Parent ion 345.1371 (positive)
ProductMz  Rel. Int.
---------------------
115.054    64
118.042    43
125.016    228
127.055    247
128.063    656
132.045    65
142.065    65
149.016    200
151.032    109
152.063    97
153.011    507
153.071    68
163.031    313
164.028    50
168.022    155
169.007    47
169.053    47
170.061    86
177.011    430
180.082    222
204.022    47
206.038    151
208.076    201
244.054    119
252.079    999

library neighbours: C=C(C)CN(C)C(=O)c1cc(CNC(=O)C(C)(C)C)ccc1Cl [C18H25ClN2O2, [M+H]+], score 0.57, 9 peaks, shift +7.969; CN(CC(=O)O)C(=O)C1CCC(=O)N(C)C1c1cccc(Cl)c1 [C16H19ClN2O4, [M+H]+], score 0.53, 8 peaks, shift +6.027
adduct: [M+H]+
candidate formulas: C9H24N6O4S2 (-0.6 ppm), C19H21ClN2O2 (+1.9 ppm), C16H25Cl2F3 (+3.7 ppm); 74 CHNOPSFCl formulas within 10 ppm
formula: C19H21ClN2O2
diagnostic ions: 125.016 = chlorobenzyl
groups: amide, benzene ring, aryl chloride, alkyne
smiles: C#CCN(CC#C)C(=O)c1cc(CNC(=O)C(C)(C)C)ccc1Cl
instrument: Bruker timsTOF Pro 2
collision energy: 40 eV
ccs: 189.1
